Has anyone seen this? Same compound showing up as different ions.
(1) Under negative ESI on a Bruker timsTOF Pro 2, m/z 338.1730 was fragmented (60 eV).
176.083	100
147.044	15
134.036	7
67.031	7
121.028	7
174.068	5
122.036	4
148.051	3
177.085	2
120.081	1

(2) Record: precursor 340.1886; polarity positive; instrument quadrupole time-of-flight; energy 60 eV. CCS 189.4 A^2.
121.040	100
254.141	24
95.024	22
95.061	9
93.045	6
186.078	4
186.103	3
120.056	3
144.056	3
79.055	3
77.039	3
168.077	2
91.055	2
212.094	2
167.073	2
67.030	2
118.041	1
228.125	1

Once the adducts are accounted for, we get 339.1803 from 338.1730 as [M-H]-; 339.1813 from 340.1886 as [M+H]+.
Formula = C17H21N7O
Fragments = from the [M+H]+ precursor, 254.141 C14H16N5+, 121.040 C6H5N2O+, 95.061 C5H7N2+, 95.024 C4H3N2O+, 93.045 C5H5N2+
Smiles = O=C(Nc1cc(C2CCCC2)[nH]n1)c1ccn(CCn2cccn2)n1
Name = N-(5-cyclopentyl-1H-pyrazol-3-yl)-1-[2-(1H-pyrazol-1-yl)ethyl]-1H-pyrazole-3-carboxamide
